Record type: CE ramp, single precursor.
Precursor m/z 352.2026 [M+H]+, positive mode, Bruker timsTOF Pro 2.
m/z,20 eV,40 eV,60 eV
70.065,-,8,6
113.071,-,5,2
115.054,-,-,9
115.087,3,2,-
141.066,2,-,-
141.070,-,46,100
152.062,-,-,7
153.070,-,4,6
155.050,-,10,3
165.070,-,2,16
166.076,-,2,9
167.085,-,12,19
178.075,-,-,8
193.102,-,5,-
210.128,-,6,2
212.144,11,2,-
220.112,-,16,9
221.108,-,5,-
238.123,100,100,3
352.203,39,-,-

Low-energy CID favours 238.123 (C16H16NO+), whereas high-energy CID favours 141.070 (C11H9+).
Q: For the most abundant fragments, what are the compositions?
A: 238.123 C16H16NO+, 220.112 C16H14N+, 212.144 C15H18N+, 167.085 C13H11+, 165.070 C13H9+, 141.070 C11H9+
Q: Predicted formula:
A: C21H25N3O2
Q: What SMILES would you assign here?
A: c12ccccc1ccc(CC1CCCN1C(=O)NC1CCN(C)C1=O)c2
